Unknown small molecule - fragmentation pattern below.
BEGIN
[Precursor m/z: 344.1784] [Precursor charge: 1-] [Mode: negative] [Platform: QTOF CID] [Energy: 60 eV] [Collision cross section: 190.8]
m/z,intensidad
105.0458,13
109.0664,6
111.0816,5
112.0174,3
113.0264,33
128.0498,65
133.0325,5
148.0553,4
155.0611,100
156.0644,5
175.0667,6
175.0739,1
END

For [M-H]- the neutral molecule weighs 344.1784 + 1.0073 = 345.1857.
Taking C19H24FN3O2 from the 37 candidates at 10 ppm (+1.2 ppm error, RDBE 9).
What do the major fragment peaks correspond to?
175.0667 C10H8FN2-, loss of C9H15NO2
155.0611 C10H7N2-, loss of C9H16FNO2
148.0553 C9H7FN-, loss of C10H16N2O2
133.0325 C8H4FN-, loss of C11H19N2O2
111.0816 C7H11O-, loss of C12H12FN3O
109.0664 C7H9O-, loss of C12H14FN3O
The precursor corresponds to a C19H24FN3O2 species with structure Cn1cc(-c2ccc(F)c(C(=O)NCC3(C)CCCCC3O)c2)cn1.
